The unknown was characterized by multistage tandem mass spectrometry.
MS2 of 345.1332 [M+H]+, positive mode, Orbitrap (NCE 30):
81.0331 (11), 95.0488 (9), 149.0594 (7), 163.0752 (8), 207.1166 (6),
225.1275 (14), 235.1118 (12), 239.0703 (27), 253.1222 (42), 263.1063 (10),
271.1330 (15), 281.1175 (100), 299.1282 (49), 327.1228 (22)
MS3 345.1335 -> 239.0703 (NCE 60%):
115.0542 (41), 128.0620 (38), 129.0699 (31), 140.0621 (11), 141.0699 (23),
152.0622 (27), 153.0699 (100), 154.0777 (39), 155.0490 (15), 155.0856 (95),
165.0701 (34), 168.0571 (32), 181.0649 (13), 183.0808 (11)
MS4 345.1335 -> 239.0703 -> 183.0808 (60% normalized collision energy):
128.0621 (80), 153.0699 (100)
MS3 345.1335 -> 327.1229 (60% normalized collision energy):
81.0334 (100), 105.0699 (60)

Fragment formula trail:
C19H21O6+ -(C4H10O3)-> C15H11O3+ -(C2O2)-> C13H11O+
C19H21O6+ -(H2O)-> C19H19O5+
1. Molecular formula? C19H20O6
2. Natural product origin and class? Terpenoids / Diterpenoids
3. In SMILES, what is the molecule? OC1C2OC(=O)C3=C2C(CCC3)C2(CC(c3ccoc3)OC2=O)C1C
4. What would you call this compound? Teucrin A
